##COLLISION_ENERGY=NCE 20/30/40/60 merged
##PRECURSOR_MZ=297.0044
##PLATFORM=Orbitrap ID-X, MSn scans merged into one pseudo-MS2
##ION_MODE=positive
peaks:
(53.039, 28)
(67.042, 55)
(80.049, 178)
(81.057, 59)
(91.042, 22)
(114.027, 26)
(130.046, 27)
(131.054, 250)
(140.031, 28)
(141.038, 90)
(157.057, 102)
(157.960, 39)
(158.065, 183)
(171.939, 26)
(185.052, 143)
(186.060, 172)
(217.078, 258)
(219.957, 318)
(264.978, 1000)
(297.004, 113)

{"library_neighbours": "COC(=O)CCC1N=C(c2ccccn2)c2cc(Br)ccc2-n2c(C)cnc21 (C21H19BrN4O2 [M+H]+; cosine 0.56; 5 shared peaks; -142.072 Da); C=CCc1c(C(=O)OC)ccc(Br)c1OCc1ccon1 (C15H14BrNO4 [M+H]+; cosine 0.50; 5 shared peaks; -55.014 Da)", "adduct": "[M+H]+", "formula": "C9H11BrF2N2O2", "precursor_ion": "C9H12BrF2N2O2+", "fragments": "264.978 C8H8BrF2N2O+, 219.957 C7H5BrF2N+, 217.078 C9H11F2N2O2+, 186.060 C8H8F2N2O+, 185.052 C8H7F2N2O+, 158.065 C7H8F2N2+, 157.057 C7H7F2N2+, 80.049 C5H6N+", "smiles": "COC(=O)c1cc(Br)cn1CC(F)(F)CN"}
